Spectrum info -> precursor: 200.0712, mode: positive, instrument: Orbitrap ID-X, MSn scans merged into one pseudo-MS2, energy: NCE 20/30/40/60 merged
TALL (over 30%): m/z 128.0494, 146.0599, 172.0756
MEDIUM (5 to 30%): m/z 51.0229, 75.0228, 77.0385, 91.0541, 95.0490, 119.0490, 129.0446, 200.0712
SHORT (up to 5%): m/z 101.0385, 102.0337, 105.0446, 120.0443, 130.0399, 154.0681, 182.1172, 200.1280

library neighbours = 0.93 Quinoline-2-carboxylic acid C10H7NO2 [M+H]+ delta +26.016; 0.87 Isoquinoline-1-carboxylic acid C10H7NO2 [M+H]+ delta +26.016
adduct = [M+H-H2O]+
neutral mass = 217.0739
formula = C12H11NO3
fragments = 172.0756 C11H10NO+; 146.0599 C9H8NO+; 128.0494 C9H6N+; 77.0385 C6H5+
neutral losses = CO (carbon monoxide) to 172.0756
smiles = CC(C(=O)O)n1ccc2ccccc2c1=O
